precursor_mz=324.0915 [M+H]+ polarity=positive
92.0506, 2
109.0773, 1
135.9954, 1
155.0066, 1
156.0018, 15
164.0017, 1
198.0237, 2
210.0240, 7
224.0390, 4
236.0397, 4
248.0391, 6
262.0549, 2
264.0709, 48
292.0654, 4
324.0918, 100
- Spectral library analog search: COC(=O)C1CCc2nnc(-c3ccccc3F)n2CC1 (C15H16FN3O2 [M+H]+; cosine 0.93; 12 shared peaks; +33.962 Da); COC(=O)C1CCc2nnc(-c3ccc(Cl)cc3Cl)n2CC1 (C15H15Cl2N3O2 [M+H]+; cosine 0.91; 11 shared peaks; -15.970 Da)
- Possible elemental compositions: C15H15ClFN3O2 (+1.7 ppm), C7H19ClFN5O4S (+3.7 ppm), C8H17F3N3O5P (-4.9 ppm); 64 CHNOPSFCl formulas within 10 ppm
- Elemental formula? C15H15ClFN3O2
- Which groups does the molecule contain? ester, methoxy, benzene ring, aryl fluoride, aryl chloride
- Enter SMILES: COC(=O)C1CCc2nnc(-c3ccc(Cl)cc3F)n2CC1
- Instrument: Bruker timsTOF Pro 2
- Energy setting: stepped 20/40/60 eV
- CCS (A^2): 171.6
